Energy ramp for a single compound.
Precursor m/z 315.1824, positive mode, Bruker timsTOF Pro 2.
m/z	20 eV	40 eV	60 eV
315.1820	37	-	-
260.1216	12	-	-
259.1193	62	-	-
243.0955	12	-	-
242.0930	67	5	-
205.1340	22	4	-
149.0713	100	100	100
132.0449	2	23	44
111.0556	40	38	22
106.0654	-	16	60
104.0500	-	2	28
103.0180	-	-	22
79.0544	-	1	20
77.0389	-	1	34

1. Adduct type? [M+H]+
2. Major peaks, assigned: 259.1193 C13H15N4O2+; 242.0930 C13H12N3O2+; 205.1340 C12H17N2O+; 149.0713 C8H9N2O+; 132.0449 C8H6NO+; 111.0556 C5H7N2O+; 106.0654 C7H8N+; 104.0500 C7H6N+
3. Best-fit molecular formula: C17H22N4O2
4. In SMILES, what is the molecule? CC(C)(C)NC(=O)c1ccc(NCc2nnc(C3CC3)o2)cc1
5. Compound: N-tert-butyl-4-{[(5-cyclopropyl-1,3,4-oxadiazol-2-yl)methyl]amino}benzamide
